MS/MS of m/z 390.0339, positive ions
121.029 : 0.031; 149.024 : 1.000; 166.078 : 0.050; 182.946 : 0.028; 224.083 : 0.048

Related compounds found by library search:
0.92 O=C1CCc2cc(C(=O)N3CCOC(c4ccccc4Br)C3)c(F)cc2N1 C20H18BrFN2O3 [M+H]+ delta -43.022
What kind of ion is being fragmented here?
[M+H]+
Best-fit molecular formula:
C18H16BrNO4
Structure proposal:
O=C(c1cccc2c1OCO2)N1CCOC(c2ccc(Br)cc2)C1
Instrument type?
Bruker timsTOF Pro 2
Energy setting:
40 eV
Collision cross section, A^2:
182.2
